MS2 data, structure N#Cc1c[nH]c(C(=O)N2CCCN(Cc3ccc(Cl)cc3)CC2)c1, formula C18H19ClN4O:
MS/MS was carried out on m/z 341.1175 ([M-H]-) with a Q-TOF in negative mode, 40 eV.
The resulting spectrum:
**weak** 117.048 134.035 [C6H4N3O-] 147.043 162.068 [C8H8N3O-] 315.099 [C16H16ClN4O-]
**medium** 91.033 117.045 [C7H5N2-] 146.036 [C7H4N3O-] 161.060 188.082 [C10H10N3O-] 201.077 [C10H9N4O-] 215.095 [C11H11N4O-]
**strong** 90.023 [C5H2N2-] 91.030 [C5H3N2-] 104.039 [C6H4N2-] 118.018 148.051 [C7H6N3O-] 160.052 [C8H6N3O-] 341.118 [C18H18ClN4O-]
CCS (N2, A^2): 184.8
